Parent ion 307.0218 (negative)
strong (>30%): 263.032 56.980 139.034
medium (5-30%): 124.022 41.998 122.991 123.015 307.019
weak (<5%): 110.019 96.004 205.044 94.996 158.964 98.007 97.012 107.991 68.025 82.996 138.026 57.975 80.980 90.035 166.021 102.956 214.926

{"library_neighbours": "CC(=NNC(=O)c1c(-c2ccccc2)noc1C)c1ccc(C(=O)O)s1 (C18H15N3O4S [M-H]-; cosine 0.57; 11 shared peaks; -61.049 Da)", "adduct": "[M-H]-", "neutral_mass": "308.0289", "formula": "C13H12N2O3S2", "fragments": "263.032 C12H11N2OS2-, 139.034 C6H7N2S-, 124.022 C6H6NS-, 122.991 C6H3OS-, 41.998 CNO-", "smiles": "CC(=NNC(=O)Cc1cccs1)c1ccc(C(=O)O)s1", "instrument": "Orbitrap ID-X, MSn scans merged into one pseudo-MS2", "collision_energy": "NCE 15/20/40/60 merged"}
